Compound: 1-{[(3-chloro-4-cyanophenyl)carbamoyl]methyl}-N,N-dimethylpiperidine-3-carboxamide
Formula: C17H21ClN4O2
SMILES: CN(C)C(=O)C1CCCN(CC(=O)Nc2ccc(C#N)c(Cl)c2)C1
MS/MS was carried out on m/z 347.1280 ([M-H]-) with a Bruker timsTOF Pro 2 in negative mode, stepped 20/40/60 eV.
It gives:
Intense	347.129
Moderate	151.007 208.029 234.044
Faint	220.031
